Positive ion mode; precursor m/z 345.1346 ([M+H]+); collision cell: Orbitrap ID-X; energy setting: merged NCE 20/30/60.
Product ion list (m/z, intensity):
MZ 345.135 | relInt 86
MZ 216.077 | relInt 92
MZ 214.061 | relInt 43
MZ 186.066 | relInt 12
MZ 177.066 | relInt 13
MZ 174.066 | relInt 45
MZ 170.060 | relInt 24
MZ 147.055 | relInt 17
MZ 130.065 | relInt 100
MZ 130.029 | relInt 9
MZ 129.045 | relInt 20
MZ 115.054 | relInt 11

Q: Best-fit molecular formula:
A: C20H16N4O2
Q: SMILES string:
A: O=C1NCc2nc3ccccc3c(=O)n2C1Cc1c[nH]c2ccccc12
Q: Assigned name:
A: Glyantrypine
Q: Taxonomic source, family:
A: Trichocomaceae
